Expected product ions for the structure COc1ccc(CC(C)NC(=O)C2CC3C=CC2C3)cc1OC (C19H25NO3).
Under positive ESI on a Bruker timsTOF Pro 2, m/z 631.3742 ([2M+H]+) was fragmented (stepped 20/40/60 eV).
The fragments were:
> 30 %:
179.107,316.191,250.144
5–30 %:
151.076
≤ 5 %:
196.133,93.070,121.065
